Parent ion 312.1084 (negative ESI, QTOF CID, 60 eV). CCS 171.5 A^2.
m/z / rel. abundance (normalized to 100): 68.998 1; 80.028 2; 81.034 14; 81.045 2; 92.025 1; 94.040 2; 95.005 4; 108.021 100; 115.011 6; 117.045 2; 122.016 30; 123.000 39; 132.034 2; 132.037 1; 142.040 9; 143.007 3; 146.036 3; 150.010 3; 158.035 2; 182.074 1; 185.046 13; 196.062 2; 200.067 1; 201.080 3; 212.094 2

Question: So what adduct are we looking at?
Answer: [M-H]-
Question: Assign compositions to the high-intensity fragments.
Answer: 185.046 C9H5N4O-, 122.016 C5HFN3-, 108.021 C4H2N3O-
Question: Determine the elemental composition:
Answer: C13H14F3N5O
Question: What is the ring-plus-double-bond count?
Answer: 8
Question: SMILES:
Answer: CN(C)c1ncccc1C(=O)Nc1cnn(CC(F)(F)F)c1
